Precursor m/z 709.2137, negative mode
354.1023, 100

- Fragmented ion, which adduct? [2M-H]-
- Based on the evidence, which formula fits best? C17H17N5O2S
- Write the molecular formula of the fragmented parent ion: C34H33N10O4S2-
- Which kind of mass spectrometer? Bruker timsTOF Pro 2
- Energy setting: 20 eV
- CCS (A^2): 269.2
